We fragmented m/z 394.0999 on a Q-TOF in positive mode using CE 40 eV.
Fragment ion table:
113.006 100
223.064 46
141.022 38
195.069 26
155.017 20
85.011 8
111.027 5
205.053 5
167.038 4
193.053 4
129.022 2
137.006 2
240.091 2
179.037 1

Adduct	[M+H]+
Candidate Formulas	C14H21FN3O5PS (+0.7 ppm), C18H20ClN3O3S (+3.1 ppm), C12H20Cl2F3N5O2 (-5.1 ppm); 166 CHNOPSFCl formulas within 10 ppm
Formula	C18H20ClN3O3S
Fragments	223.064 C11H12ClN2O+; 205.053 C11H10ClN2+; 195.069 C10H12ClN2+; 167.038 C8H8ClN2+; 155.017 C7H7O2S+; 141.022 C6H6ClN2+; 111.027 C6H7S+; 85.011 C4H5S+
Rdbe	10
Smiles	O=C(O)CC(NC(=O)C1CCN(c2ccc(Cl)cn2)CC1)c1cccs1
